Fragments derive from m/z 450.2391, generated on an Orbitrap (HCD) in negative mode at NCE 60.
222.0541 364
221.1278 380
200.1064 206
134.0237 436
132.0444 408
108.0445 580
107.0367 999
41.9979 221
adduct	[M-H]-
formula	C26H33N3O4
fragments	134.0237 C7H4NO2-, 108.0445 C6H6NO-, 107.0367 C6H5NO-
smiles	CCC(C)C(C(=O)Nc1cccc(OCCN2CCOCC2)c1)N1Cc2ccccc2C1=O
